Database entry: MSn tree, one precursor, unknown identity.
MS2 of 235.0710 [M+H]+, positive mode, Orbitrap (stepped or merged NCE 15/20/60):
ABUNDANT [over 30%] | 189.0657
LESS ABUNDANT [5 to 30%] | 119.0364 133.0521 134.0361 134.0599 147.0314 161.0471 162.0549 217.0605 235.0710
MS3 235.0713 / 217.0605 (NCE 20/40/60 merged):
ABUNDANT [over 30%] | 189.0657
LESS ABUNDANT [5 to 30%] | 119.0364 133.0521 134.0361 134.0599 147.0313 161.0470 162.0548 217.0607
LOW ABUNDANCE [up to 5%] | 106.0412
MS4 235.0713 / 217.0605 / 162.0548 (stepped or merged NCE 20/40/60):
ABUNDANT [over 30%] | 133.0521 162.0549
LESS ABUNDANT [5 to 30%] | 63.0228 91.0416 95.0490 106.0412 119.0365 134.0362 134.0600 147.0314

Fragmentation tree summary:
C11H11N2O4+, minus H2O gives C11H9N2O3+, minus C2HNO gives C9H8NO2+
- What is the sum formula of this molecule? C11H10N2O4
- In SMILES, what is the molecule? c1(=O)c2cc(OC)ccc2cnn1CC(=O)O
